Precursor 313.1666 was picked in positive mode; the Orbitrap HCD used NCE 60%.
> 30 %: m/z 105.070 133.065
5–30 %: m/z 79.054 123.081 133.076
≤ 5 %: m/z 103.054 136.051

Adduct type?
[M+H]+
Based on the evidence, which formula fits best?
C17H20N4O2
What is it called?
N-{3-[(3,4-dimethylbenzoyl)amino]propyl}-2-pyrazinecarboxamide
Structure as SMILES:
Cc1ccc(C(=O)NCCCNC(=O)c2cnccn2)cc1C
